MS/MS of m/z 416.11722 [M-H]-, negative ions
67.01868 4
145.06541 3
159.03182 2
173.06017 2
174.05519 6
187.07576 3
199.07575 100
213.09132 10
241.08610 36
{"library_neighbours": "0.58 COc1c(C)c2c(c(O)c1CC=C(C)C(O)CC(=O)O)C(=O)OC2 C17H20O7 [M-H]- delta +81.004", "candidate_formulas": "C21H23NO6S (-0.3 ppm), C15H22F3NO9 (-0.4 ppm), C18H21F2NO8 (+2.3 ppm), C12H23F4NO10 (-3.1 ppm); 90 CHNOPSFCl formulas within 5 ppm", "formula": "C21H23NO6S", "precursor_ion": "C21H22NO6S-", "fragments": "241.08610 C15H13O3-; 213.09132 C14H13O2-; 199.07575 C13H11O2-", "smiles": "Cc1coc2c1c(C)cc1oc(=O)c(CC(=O)NC3(C)CCS(=O)(=O)C3)c(C)c12", "instrument": "Orbitrap ID-X, MSn scans merged into one pseudo-MS2", "collision_energy": "NCE 20/30/40/60 merged"}
